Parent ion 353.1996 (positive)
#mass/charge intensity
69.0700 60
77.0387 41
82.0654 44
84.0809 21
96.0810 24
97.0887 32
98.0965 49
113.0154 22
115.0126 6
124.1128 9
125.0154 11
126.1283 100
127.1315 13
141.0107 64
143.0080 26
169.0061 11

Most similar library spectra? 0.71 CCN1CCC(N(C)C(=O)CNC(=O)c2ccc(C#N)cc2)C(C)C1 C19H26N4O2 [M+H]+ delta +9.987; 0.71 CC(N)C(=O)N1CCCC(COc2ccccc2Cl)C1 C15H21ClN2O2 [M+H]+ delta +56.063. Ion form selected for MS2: [M+H]+. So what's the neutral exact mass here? 352.1918. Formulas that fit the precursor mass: C19H29ClN2O2 (+1.6 ppm), C16H30ClFN2O3 (-1.6 ppm), C17H34ClO3P (-3.1 ppm), C25H24N2 (-4.6 ppm), C14H26F6N2O (-7.4 ppm); 40 CHNOPSFCl formulas within 10 ppm. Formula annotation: C19H29ClN2O2. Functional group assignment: amide, tertiary amine, benzene ring, piperidine, aryl chloride. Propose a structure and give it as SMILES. CCOc1c(Cl)cccc1CC(=O)N(C)C1CCN(CC)CC1C. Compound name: 2-(3-chloro-2-ethoxyphenyl)-N-(1-ethyl-3-methylpiperidin-4-yl)-N-methylacetamide. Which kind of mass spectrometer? Bruker timsTOF Pro 2. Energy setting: 60 eV. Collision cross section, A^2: 178.7.
